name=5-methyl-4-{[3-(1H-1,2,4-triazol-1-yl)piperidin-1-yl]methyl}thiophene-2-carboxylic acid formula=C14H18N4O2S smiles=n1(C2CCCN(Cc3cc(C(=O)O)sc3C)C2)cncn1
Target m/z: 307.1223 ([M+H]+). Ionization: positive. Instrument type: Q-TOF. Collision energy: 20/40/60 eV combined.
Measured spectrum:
{m/z = 77.0390 h = 57 | m/z = 84.0818 h = 87 | m/z = 109.0105 h = 53 | m/z = 111.0268 h = 59 | m/z = 127.0217 h = 109 | m/z = 137.0057 h = 39 | m/z = 155.0167 h = 1000 | m/z = 238.0900 h = 416 | m/z = 307.1229 h = 147}
